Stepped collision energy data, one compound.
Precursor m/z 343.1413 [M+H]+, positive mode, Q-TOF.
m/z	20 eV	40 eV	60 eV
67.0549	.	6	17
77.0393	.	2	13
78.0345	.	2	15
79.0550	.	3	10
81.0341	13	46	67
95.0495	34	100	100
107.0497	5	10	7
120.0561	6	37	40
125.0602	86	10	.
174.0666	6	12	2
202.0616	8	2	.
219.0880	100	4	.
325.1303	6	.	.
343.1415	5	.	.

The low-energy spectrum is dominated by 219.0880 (C10H11N4O2+), the high-energy spectrum by 95.0495 (C6H7O+).
Formula: C17H18N4O4
Smiles: O=C(CCc1nc(-c2ccccn2)no1)NC(CCO)c1ccco1
